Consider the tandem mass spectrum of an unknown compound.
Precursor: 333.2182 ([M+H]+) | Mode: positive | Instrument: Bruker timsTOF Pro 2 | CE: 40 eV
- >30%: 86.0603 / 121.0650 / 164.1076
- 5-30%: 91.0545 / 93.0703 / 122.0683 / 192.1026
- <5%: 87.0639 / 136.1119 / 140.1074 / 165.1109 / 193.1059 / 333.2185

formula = C19H28N2O3
smiles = CN(C)C(=O)COc1ccccc1CN1CCOC2(CCCC2)C1
name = N,N-dimethyl-2-[2-({6-oxa-9-azaspiro[4.5]decan-9-yl}methyl)phenoxy]acetamide
